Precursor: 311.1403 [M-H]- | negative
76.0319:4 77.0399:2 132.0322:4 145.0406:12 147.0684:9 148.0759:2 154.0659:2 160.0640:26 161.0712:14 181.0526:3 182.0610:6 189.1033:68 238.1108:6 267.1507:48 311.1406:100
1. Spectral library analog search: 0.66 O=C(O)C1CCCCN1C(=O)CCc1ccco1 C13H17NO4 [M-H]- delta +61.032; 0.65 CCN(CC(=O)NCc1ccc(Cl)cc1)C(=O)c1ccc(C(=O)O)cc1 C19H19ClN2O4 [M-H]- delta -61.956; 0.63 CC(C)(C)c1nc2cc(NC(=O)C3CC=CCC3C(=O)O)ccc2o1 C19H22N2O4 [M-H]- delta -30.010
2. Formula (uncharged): C18H20N2O3
3. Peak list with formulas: 267.1507 C17H19N2O-; 189.1033 C11H13N2O-; 161.0712 C9H9N2O-; 160.0640 C9H8N2O-; 147.0684 C9H9NO-
4. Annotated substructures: carboxylic acid; amide; benzene ring; pyridine
5. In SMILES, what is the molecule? CCC(c1ccncc1)N(CC)C(=O)c1cccc(C(=O)O)c1
6. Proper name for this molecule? 3-{ethyl[1-(pyridin-4-yl)propyl]carbamoyl}benzoic acid
7. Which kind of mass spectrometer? Bruker timsTOF Pro 2
8. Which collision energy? 20/40/60 eV combined
9. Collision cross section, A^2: 178.9
